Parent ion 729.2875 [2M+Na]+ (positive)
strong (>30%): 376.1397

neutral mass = 353.1488
formula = C18H19N5O3
instrument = Bruker timsTOF Pro 2
collision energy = 20/40/60 eV combined
ccs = 250.2
